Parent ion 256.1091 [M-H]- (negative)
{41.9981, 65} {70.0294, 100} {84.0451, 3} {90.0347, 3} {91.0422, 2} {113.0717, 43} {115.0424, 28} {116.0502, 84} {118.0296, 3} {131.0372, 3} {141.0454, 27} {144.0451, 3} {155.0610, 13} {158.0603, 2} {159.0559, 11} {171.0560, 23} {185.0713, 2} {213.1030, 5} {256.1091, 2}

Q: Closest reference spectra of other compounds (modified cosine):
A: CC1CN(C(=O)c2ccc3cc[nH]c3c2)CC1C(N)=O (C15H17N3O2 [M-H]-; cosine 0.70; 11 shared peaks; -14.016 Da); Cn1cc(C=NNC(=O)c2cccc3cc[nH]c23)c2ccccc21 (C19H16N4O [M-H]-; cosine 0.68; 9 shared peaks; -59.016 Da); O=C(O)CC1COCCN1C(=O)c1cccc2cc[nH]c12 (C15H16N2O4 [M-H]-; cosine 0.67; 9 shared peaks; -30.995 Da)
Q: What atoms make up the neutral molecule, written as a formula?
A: C14H15N3O2
Q: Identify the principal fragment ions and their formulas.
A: 116.0502 C8H6N-, 70.0294 C3H4NO-, 41.9981 CNO-
Q: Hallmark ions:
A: 41.9981 = cyanate
Q: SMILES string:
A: NC(=O)C1CCN(C(=O)c2ccc3[nH]ccc3c2)C1
Q: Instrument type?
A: Orbitrap ID-X
Q: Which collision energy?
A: NCE 60%
